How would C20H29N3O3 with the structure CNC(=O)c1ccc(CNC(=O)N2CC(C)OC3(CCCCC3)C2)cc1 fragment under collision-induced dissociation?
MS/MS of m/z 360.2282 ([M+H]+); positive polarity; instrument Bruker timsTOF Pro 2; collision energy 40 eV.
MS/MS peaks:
Dominant (30-100%): m/z 95.086 / 170.154 / 120.081 / 152.144 / 148.074
Intermediate (5-30%): m/z 93.069 / 191.082 / 249.137 / 76.074 / 249.122 / 136.122 / 165.103 / 134.058 / 77.039 / 84.083
